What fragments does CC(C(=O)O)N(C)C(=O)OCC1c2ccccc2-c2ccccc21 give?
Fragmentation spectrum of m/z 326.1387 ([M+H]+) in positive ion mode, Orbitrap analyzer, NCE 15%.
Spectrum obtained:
179.0856 100 C14H11+
104.0703 48 C4H10NO2+
58.0649 16 C3H8N+
